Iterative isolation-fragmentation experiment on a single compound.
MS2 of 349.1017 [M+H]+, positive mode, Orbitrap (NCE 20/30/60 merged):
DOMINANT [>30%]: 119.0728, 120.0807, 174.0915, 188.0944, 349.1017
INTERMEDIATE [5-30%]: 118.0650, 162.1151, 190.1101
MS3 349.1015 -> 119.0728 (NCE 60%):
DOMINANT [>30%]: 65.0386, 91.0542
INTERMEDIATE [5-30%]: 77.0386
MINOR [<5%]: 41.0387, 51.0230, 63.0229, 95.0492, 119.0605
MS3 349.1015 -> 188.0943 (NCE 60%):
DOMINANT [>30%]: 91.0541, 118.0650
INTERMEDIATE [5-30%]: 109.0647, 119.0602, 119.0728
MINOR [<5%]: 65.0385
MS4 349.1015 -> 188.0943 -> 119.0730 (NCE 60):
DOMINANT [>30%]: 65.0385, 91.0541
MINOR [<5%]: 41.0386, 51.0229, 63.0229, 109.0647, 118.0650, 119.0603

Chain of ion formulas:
C17H18FN2O3S+ -(C9H9FNO3S)-> C8H9N+
C17H18FN2O3S+ -(C6H6FO2S)-> C11H12N2O+ -(C3H3NO)-> C8H9N+
Formula: C17H17FN2O3S
Name: 3-FLUORO-N-[1-(4-METHYLPHENYL)-2-OXOPYRROLIDIN-3-YL]BENZENE-1-SULFONAMIDE
Smiles: Cc1ccc(N2CCC(NS(=O)(=O)c3cccc(F)c3)C2=O)cc1
